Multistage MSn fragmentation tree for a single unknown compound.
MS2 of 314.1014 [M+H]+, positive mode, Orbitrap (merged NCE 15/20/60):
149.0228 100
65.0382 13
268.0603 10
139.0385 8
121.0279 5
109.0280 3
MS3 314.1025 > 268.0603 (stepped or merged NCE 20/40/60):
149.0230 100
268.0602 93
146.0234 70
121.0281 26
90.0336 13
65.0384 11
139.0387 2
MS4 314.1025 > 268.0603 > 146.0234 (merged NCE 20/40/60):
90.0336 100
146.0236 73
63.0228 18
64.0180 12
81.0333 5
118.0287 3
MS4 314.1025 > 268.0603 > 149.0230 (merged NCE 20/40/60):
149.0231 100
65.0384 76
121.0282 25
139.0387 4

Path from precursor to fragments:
C17H16NO5+ -(C2H6O)-> C15H10NO4+ -(C7H6O2)-> C8H4NO2+
C17H16NO5+ -(C2H6O)-> C15H10NO4+ -(C7H5NO)-> C8H5O3+
- Candidate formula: C17H15NO5
- Structure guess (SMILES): CCOC(=O)c1ccccc1NC(=O)c1ccc2c(c1)OCO2
